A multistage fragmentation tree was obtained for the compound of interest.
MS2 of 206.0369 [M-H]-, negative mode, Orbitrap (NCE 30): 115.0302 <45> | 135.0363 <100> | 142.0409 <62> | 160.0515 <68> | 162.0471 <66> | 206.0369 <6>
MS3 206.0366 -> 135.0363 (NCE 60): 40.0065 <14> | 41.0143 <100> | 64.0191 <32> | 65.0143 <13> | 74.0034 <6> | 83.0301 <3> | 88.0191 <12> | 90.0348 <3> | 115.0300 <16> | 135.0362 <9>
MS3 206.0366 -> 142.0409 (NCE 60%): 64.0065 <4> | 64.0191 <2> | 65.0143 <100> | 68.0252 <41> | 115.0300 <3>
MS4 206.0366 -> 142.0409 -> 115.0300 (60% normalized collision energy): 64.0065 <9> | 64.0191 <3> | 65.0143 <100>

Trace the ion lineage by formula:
C9H5FN3O2- -(CHFO2)-> C8H4N3- -(CHN)-> C7H3N2-
FORMULA	C9H6FN3O2
NAME	3-fluoro-4-(1H-1,2,4-triazol-1-yl)benzoic acid
SMILES	c1c(C(=O)O)ccc(-n2cncn2)c1F
